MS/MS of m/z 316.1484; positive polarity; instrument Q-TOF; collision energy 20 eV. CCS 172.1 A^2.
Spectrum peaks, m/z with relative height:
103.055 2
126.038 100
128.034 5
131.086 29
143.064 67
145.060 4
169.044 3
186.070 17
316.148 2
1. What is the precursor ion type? [M+H]+
2. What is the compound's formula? C17H21N3OS
3. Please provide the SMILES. Cc1nc(C(C)NC(=O)NC2(c3ccccc3)CCC2)cs1
